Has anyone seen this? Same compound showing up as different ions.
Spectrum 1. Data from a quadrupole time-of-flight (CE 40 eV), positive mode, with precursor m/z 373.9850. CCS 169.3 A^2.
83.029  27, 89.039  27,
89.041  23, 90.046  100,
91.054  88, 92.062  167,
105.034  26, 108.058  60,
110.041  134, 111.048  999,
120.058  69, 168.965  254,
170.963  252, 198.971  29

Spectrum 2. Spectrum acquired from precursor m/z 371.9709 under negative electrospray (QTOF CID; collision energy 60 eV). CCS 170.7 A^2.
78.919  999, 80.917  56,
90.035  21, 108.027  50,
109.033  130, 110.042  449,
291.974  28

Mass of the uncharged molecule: 372.9777 from 373.9850 as [M+H]+; 372.9782 from 371.9709 as [M-H]-.
Formula: C14H13BrFNO3S
Fragments: from the [M-H]- precursor, 110.042 C6H5FN-, 108.027 C6H3FN-, 78.919 Br-
Smiles: COc1cc(C)c(Br)cc1S(=O)(=O)Nc1ccc(F)cc1
Name: 5-bromo-N-(4-fluorophenyl)-2-methoxy-4-methylbenzene-1-sulfonamide
